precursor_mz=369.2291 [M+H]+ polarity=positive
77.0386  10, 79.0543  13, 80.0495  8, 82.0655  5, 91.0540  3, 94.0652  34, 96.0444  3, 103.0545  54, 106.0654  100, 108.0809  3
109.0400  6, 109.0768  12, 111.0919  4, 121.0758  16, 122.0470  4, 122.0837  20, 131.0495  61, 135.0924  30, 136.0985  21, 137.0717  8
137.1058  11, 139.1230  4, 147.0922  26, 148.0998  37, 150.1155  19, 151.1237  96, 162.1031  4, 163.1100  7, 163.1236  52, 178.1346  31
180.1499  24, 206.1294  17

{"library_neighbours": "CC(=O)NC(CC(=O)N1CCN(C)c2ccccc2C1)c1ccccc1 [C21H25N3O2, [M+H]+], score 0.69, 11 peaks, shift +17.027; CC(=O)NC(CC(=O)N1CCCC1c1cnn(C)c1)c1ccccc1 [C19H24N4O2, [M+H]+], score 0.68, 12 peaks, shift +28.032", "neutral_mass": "368.2212", "candidate_formulas": "C18H37FO2S2 (-0.2 ppm), C13H30ClFN8O (+0.8 ppm), C21H28N4O2 (+1.6 ppm), C14H33N4O5P (+8.1 ppm); 41 CHNOPSFCl formulas within 10 ppm", "formula": "C21H28N4O2", "fragments": "163.1236 C10H15N2+, 151.1237 C9H15N2+, 131.0495 C9H7O+, 106.0654 C7H8N+, 103.0545 C8H7+", "smiles": "CC(=O)NC(CC(=O)N1CCc2c(nc(C(C)C)n2C)C1)c1ccccc1", "instrument": "Bruker timsTOF Pro 2", "collision_energy": "60 eV", "ccs": "186.6"}
